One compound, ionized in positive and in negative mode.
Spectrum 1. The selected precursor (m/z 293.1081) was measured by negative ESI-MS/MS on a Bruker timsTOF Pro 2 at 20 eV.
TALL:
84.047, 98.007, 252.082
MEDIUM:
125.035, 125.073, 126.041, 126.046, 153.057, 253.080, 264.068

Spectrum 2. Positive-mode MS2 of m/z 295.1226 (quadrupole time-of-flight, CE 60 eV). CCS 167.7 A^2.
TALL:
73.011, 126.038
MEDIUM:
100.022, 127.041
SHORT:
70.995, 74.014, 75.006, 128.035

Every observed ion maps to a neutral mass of 294.1154 from 293.1081 as [M-H]-; 294.1153 from 295.1226 as [M+H]+.
1. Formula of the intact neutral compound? C13H18N4O2S
2. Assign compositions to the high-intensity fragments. from the [M-H]- precursor, 264.068 C11H12N4O2S-, 126.041 C5H6N2O2-, 125.035 C5H5N2O2-, 98.007 C4H4NS-, 84.047 C4H6NO-
3. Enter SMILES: CCc1onc(C)c1NC(=O)NC(C)c1ncc(C)s1
4. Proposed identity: 3-(5-ethyl-3-methyl-1,2-oxazol-4-yl)-1-[1-(5-methyl-1,3-thiazol-2-yl)ethyl]urea
